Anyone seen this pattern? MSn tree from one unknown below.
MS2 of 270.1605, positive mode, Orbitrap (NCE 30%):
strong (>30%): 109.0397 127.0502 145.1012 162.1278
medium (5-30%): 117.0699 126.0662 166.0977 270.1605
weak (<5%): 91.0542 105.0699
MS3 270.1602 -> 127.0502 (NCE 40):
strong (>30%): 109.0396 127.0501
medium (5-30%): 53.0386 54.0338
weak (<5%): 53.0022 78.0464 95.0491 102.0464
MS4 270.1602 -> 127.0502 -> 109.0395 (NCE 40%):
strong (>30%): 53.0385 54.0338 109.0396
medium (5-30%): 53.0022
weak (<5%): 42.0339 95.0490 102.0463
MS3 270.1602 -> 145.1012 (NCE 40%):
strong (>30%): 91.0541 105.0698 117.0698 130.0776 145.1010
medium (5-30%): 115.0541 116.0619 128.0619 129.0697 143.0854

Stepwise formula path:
C16H20N3O+ -(C5H7N3O)-> C11H13+
1. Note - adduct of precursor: [M+H]+
2. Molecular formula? C16H19N3O
3. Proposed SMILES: CCC1Cc2ccccc2CN1C(=O)c1cc(C)[nH]n1
